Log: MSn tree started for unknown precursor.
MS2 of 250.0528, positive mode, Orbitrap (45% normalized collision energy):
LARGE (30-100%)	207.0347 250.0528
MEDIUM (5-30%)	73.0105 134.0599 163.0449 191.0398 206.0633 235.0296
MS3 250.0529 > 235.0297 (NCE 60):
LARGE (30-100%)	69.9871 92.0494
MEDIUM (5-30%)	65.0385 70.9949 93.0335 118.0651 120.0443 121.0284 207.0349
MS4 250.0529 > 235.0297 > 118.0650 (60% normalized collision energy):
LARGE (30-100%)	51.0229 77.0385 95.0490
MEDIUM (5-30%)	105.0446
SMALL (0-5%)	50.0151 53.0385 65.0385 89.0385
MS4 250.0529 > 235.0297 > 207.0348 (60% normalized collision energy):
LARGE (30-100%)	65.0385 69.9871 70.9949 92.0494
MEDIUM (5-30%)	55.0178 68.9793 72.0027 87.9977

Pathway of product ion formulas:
C12H12NO3S+ -(CH3)-> C11H9NO3S+ -(CO)-> C10H9NO2S+
Which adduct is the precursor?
[M+H]+
Top-ranked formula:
C12H11NO3S
Inferred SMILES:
COc1cccc(-c2nc(C)c(C(=O)O)s2)c1
